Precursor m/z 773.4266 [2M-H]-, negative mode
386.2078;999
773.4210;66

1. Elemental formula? C21H29N3O4
2. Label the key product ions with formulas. 386.2078 C21H28N3O4-
3. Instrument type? Bruker timsTOF Pro 2
4. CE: 20 eV
5. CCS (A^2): 275.9
